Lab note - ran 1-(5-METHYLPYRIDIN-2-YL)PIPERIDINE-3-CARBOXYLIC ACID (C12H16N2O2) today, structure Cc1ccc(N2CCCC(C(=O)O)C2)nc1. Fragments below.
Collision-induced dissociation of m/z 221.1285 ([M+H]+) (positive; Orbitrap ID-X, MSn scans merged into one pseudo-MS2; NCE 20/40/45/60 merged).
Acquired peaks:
strong (>30%): 65.0385 110.0600 121.0759 132.0681 147.0915 175.1230 203.1178 221.1285
